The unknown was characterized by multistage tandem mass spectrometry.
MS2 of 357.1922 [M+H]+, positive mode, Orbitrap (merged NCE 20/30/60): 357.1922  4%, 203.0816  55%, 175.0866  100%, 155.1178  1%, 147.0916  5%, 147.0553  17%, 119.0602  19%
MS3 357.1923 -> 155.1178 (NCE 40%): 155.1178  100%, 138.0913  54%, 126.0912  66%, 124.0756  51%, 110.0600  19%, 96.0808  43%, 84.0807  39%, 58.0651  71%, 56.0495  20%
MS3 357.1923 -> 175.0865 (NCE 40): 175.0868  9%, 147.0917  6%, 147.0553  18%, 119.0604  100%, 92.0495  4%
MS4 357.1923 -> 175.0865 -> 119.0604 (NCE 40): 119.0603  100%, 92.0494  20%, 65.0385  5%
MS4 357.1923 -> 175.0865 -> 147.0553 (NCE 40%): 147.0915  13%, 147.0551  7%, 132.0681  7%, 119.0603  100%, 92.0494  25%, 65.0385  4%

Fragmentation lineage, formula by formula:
C19H25N4O3+ -(C11H10N2O2)-> C8H15N2O+
C19H25N4O3+ -(C9H14N2O2)-> C10H11N2O+ -(C3H4O)-> C7H7N2+
C19H25N4O3+ -(C9H14N2O2)-> C10H11N2O+ -(C2H4)-> C8H7N2O+
formula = C19H24N4O3
smiles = CCn1c(=O)n(CC(=O)N2CCCC3C(=O)N(C)CC32)c2ccccc21
